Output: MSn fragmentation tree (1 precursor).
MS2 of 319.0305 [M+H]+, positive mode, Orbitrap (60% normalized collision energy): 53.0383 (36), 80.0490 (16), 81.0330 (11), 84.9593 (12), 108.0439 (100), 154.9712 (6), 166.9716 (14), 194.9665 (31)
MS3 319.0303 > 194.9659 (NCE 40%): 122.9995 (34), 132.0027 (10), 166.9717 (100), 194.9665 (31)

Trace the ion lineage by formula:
C15H12ClN2O2S+ -(C6H8N2O)-> C9H4ClOS+
Question: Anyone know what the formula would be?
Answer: C15H11ClN2O2S
Question: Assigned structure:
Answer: CC(=NNC(=O)c1sc2ccccc2c1Cl)c1ccco1
